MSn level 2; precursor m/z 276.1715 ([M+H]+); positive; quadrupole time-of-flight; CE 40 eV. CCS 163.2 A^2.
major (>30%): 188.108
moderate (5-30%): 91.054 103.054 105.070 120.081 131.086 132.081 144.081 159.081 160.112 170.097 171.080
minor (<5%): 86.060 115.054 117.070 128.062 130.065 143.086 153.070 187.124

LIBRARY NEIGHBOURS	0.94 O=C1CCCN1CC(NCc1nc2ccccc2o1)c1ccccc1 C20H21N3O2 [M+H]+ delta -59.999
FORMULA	C15H21N3O2
SMILES	CN(C)C(=O)NC(CN1CCCC1=O)c1ccccc1
